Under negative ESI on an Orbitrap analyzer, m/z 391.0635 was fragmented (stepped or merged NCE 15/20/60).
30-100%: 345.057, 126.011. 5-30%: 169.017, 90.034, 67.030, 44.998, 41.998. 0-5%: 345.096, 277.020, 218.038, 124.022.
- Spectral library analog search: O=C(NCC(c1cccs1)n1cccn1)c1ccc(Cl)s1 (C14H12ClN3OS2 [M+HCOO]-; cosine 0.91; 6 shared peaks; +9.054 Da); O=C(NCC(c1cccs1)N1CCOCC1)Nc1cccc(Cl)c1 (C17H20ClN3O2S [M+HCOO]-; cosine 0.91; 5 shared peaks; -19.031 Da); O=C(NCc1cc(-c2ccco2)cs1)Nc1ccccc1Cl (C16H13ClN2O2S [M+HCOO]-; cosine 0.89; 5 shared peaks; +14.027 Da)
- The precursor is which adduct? [M+HCOO]-
- Uncharged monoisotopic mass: 346.0655
- Formula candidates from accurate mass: C16H15ClN4OS (-0.6 ppm), C10H16F2N2O7S (+1.9 ppm), C13H22Cl2FO3P (-4.2 ppm), C10H17Cl2F5N2O (+4.3 ppm); 59 CHNOPSFCl formulas within 5 ppm
- Suggest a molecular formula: C16H15ClN4OS
- What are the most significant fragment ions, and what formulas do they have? 345.057 C16H14ClN4OS-, 90.034 C6H4N-, 41.998 CNO-
- Which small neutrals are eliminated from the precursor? CH2O2 (formic acid from the adduct) to 345.057
- Inferred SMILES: O=C(NCC(c1ccsc1)n1cccn1)Nc1ccccc1Cl
